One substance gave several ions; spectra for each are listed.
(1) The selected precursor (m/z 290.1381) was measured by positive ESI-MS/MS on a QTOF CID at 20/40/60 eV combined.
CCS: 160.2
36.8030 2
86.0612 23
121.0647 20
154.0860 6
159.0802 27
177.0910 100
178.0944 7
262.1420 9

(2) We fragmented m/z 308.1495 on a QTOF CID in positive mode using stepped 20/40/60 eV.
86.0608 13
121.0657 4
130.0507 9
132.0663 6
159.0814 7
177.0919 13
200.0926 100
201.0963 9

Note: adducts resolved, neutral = 307.1414 from 290.1381 as [M+H-H2O]+, 307.1422 from 308.1495 as [M+H]+.
Best-fit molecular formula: C16H21NO5. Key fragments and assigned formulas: from the [M+H]+ precursor, 200.0926 C9H14NO4+, 177.0919 C11H13O2+, 159.0814 C11H11O+, 130.0507 C5H8NO3+, 86.0608 C4H8NO+. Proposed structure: Cc1ccccc1OCCCC(=O)N1CCOCC1C(=O)O.
